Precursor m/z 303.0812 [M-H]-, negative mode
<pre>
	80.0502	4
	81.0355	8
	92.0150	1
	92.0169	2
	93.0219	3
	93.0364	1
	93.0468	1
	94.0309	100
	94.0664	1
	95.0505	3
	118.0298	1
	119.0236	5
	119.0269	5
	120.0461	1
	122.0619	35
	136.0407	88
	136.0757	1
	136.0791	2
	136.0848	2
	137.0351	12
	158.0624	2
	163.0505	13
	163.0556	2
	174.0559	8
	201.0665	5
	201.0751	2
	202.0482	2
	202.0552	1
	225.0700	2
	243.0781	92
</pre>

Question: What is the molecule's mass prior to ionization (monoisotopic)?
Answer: 304.0882
Question: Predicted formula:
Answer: C15H16N2O3S
Question: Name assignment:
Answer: 3-[3-(5-methylfuran-2-yl)thiomorpholine-4-carbonyl]pyridin-2-ol
Question: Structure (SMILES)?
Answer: Cc1ccc(C2CSCCN2C(=O)c2cccnc2O)o1
Question: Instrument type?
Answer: Bruker timsTOF Pro 2
Question: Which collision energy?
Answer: 40 eV
Question: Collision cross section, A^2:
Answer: 171.9
